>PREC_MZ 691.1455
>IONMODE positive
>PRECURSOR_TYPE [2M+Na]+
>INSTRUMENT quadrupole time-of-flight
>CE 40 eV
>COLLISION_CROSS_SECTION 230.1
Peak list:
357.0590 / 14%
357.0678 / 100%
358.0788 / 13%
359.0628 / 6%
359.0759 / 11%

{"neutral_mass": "334.0787", "formula": "C16H15FN2O3S"}
